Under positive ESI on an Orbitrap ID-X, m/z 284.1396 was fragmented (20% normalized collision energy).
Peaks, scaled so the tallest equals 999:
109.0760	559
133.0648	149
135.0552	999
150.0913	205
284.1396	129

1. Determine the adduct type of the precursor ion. [M+H]+
2. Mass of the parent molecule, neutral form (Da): 283.1321
3. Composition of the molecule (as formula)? C16H17N3O2
4. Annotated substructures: alcohol, urea, benzene ring, pyridine
5. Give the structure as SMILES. Cc1cnccc1NC(=O)NC1c2ccccc2CC1O
